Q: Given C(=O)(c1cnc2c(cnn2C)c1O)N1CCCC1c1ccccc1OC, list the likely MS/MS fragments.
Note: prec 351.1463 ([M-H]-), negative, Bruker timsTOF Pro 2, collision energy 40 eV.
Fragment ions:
{146.036, 4.2} <C7H4N3O->;{147.044, 100.0} <C9H7O2->;{161.059, 2.5} <C10H9O2->;{175.038, 17.7};{191.057, 8.1} <C8H7N4O2->;{204.064, 2.4};{217.073, 7.9} <C10H9N4O2->;{323.115, 2.1} <C17H15N4O3->;{351.145, 25.9} <C19H19N4O3->
CCS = 186.2
